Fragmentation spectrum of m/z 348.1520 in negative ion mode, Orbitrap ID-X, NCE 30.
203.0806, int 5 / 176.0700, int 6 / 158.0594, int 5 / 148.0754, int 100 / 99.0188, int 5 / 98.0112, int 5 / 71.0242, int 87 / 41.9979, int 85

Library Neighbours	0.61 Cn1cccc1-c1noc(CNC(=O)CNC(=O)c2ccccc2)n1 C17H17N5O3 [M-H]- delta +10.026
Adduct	[M-H]-
Neutral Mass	349.1602
Candidate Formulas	C23H24ClN (-1.3 ppm), C18H21F2N3O2 (-2.6 ppm), C8H25ClFN9OS (+5.0 ppm); 26 CHNOPSFCl formulas within 5 ppm
Formula	C18H21F2N3O2
Fragments	148.0754 C9H10NO-, 71.0242 C2H3N2O-, 41.9979 CNO-
Diagnostic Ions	41.9979 = cyanate
Smiles	O=C(CCc1ccccc1)NCc1nc(C2CCC(F)(F)CC2)no1
